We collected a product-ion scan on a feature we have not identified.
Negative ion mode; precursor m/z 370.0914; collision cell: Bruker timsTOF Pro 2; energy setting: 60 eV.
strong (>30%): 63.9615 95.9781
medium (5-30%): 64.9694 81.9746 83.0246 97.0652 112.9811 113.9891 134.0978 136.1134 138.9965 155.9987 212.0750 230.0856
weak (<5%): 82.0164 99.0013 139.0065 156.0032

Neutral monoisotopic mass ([M-H]-): 370.0914 + 1.0073 = 371.0987 Da
10 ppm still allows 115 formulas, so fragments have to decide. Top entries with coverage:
C10H16F3N7O3S -0.2 ppm, 100%
C12H22FN3O5S2 +0.5 ppm, 100%
C13H15F2N7O2S +2.9 ppm, 100%
C11H21N3O9S -3.2 ppm, 100%
C15H21N3O4S2 +3.6 ppm, 100%
Explained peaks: C15H21N3O4S2 ties C11H21N3O9S. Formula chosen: C15H21N3O4S2 (+3.6 ppm, RDBE 7).
Main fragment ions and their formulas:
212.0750 C10H14NO2S-, loss of C5H6N2O2S
138.9965 C5H3N2OS-, loss of C10H17NO3S
136.1134 C9H14N-, loss of C6H6N2O4S2
64.9694 HO2S-, loss of C15H19N3O2S
63.9615 O2S-, loss of C15H20N3O2S
Rough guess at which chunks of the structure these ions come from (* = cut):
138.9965 *c1cnc(NC(C)=O)s1
Formula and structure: C15H21N3O4S2; CC(=O)Nc1ncc(S(=O)(=O)NC2C3CCOC3C23CCCC3)s1
